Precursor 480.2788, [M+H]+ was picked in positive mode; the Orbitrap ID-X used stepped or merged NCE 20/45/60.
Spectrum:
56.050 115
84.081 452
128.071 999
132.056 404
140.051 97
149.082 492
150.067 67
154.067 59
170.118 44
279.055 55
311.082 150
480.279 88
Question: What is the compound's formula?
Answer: C27H34FN5O2
Question: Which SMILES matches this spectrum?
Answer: CN1C(=O)C(F)=CC2(C)C3CCC4(C)C(C(=O)NCc5nc6ncccc6[nH]5)CCC4C3CCC12
